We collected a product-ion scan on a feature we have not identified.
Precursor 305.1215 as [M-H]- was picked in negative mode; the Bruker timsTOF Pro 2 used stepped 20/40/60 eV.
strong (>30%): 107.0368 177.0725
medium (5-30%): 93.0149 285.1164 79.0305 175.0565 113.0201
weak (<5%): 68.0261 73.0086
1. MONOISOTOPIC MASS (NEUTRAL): 306.1292
2. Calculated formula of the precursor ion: C15H15F2N4O-
3. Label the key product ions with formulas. 285.1164 C15H14FN4O-, 113.0201 C6H3F2-, 107.0368 C4H3N4-, 93.0149 C6H2F-
4. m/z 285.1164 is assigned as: C15H14FN4O-
5. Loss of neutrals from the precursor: FH (hydrogen fluoride) to 285.1164
6. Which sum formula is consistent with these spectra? C15H16F2N4O
7. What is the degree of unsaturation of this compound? 9
8. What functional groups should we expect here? amide, benzene ring, aryl fluoride
9. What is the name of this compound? N-[1-(2,4-difluorophenyl)cyclopentyl]-2-(1H-1,2,3-triazol-1-yl)acetamide
10. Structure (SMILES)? O=C(Cn1ccnn1)NC1(c2ccc(F)cc2F)CCCC1
